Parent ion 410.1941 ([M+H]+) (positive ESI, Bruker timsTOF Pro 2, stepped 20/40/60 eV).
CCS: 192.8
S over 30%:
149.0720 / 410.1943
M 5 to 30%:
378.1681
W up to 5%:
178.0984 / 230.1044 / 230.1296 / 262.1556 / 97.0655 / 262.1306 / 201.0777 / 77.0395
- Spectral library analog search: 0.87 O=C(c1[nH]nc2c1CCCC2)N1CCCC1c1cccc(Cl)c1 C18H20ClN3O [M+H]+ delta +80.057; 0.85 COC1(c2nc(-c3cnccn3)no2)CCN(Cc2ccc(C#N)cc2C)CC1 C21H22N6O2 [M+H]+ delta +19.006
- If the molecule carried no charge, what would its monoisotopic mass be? 409.1862
- Which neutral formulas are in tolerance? C20H23N7O3 (+1.4 ppm), C19H36ClNO2S2 (-1.9 ppm), C17H27ClF3N5O (+2.9 ppm), C16H29ClFN5O4 (-5.8 ppm), C14H28ClN7O5 (+6.8 ppm); 99 CHNOPSFCl formulas within 10 ppm
- Determine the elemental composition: C20H23N7O3
- Any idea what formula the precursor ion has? C20H24N7O3+
- Write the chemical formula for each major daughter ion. 378.1681 C19H20N7O2+; 178.0984 C9H12N3O+; 149.0720 C8H9N2O+
- Can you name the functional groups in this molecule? amide, methoxy, piperidine, pyrazole
- Which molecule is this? 3-{4-methoxy-4-[3-(pyrazin-2-yl)-1,2,4-oxadiazol-5-yl]piperidine-1-carbonyl}-4,5,6,7-tetrahydro-2H-indazole
- SMILES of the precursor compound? COC1(c2nc(-c3cnccn3)no2)CCN(C(=O)c2[nH]nc3c2CCCC3)CC1
